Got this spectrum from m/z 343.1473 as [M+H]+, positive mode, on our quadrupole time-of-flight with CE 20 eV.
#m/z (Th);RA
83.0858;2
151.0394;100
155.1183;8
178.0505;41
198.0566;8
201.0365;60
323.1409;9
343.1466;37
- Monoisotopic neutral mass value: 342.1391
- Formula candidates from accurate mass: C16H20F2N2O4 (+2.7 ppm), C9H23FN8OS2 (-5.9 ppm), C16H23ClF4O (+7.8 ppm), C14H28FO4PS (-8.7 ppm), C13H20FN6O2P (+9.0 ppm); 66 CHNOPSFCl formulas within 10 ppm
- Formula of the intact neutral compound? C16H20F2N2O4
- Determine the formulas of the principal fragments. 323.1409 C16H20FN2O4+; 201.0365 C9H7F2O3+; 198.0566 C9H9FNO3+; 155.1183 C8H15N2O+; 151.0394 C8H7O3+
- Predicted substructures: urea, benzene ring
- SMILES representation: O=C(NCc1cc2c(cc1OC(F)F)OCO2)NC1CCCCC1
